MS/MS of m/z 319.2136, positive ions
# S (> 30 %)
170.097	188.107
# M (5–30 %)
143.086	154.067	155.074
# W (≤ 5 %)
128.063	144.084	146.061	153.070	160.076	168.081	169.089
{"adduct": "[M+H]+", "candidate_formulas": "C10H26N10S (+0.2 ppm), C17H26N4O2 (+2.3 ppm), C12H27ClN8 (+5.0 ppm), C14H30N4O2S (-8.2 ppm); 13 CHNOPSFCl formulas within 10 ppm", "formula": "C17H26N4O2", "fragments": "188.107 C12H14NO+, 170.097 C12H12N+, 155.074 C11H9N+", "smiles": "Cc1ccc(N2CCCC2)c(C(=O)NCCNC(=O)N(C)C)c1", "instrument": "Bruker timsTOF Pro 2", "collision_energy": "40 eV", "ccs": "178.4"}
